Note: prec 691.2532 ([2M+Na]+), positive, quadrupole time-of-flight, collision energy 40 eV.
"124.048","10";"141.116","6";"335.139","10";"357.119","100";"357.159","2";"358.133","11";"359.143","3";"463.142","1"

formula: C20H18N2O3
